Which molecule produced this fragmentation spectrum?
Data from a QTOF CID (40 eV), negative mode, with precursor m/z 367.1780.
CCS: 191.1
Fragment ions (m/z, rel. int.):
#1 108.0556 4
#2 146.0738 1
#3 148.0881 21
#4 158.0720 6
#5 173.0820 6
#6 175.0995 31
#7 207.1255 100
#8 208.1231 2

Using [M-H]-, the arithmetic 367.1780 + 1.0073 gives 368.1853 Da for M.
Exam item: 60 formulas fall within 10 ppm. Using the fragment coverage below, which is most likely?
C13H24N10OS -0.7 ppm, 100%
C20H24N4O3 +1.2 ppm, 100%
C17H25FN4O4 -1.9 ppm, 100%
C18H29N2O4P -3.3 ppm, 100%
C18H21FN8 -5.6 ppm, 100%
On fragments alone C20H24N4O3 and C18H21FN8 are a draw. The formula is C20H24N4O3 (+1.2 ppm, RDBE 11).
Top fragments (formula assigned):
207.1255 C10H15N4O-, loss of C10H8O2
175.0995 C9H11N4-, loss of C11H12O3
173.0820 C9H9N4-, loss of C11H14O3
158.0720 C9H8N3-, loss of C11H15NO3
148.0881 C8H10N3-, loss of C12H13NO3
108.0556 C5H6N3-, loss of C15H17NO3
Each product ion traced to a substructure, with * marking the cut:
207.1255 *N1CC(OC)CC1c1nc(C2CC2)n[nH]1
175.0995 *C1CC(c2nc(C3CC3)n[nH]2)N(*)C1
173.0820 *C1CC(c2nc(C3CC3)n[nH]2)N(*)C1
108.0556 *c1nc(C2CC2)n[nH]1
These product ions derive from COC1CC(c2nc(C3CC3)n[nH]2)N(C(=O)C2OCCc3ccccc32)C1, molecular formula C20H24N4O3.
